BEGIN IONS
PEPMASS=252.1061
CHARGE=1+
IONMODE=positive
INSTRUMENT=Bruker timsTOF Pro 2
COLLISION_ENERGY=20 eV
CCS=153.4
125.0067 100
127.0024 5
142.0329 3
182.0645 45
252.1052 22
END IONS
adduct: [M+H-H2O]+
neutral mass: 269.1086
candidate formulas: C13H19NO3S (+3.1 ppm), C11H21F2NS2 (+3.9 ppm), C8H20ClN5OS (+6.2 ppm), C7H20N5O2PS (+6.9 ppm); 16 CHNOPSFCl formulas within 10 ppm
formula: C13H19NO3S
fragments: 182.0645 C9H12NOS+; 142.0329 C6H8NOS+; 125.0067 C6H5OS+
groups: carboxylic acid, amide, thiophene
smiles: Cc1ccsc1C(=O)NC(C)(C)C(C)(C)C(=O)O
